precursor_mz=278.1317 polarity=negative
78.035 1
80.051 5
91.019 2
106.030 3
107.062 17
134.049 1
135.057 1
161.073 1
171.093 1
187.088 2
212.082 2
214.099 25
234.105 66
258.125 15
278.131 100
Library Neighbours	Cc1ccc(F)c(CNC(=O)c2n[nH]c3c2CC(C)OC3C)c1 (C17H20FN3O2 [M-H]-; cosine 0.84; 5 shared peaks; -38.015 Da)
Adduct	[M-H]-
Neutral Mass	279.1383
Formula	C14H18FN3O2
Fragments	258.125 C14H16N3O2-, 234.105 C12H13FN3O-, 214.099 C12H12N3O-, 107.062 C6H7N2-, 80.051 C5H6N-
Smiles	C1C=C(F)CN(C(=O)c2n[nH]c3c2CC(C)OC3C)C1
Instrument	Bruker timsTOF Pro 2
Collision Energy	stepped 20/40/60 eV
Ccs	167.4
